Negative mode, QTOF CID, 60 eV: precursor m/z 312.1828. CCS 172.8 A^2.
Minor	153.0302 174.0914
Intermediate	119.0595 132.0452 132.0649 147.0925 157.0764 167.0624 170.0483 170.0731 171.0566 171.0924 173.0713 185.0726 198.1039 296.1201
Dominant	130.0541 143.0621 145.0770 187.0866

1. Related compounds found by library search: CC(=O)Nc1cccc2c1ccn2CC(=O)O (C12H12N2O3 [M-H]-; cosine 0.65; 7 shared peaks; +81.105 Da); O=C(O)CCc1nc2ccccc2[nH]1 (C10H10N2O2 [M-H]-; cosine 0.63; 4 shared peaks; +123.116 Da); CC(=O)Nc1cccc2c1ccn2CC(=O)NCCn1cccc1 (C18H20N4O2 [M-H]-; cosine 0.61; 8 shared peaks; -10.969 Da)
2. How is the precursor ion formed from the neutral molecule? [M-H]-
3. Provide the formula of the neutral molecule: C17H23N5O
4. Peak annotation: 198.1039 C12H12N3-, 187.0866 C11H11N2O-, 185.0726 C11H9N2O-, 171.0924 C11H11N2-, 157.0764 C10H9N2-, 145.0770 C9H9N2-, 143.0621 C9H7N2-, 130.0541 C8H6N2-
5. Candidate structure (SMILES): C(c1cn(C(C)C)nn1)N1CCCc2c(NC(C)=O)cccc21
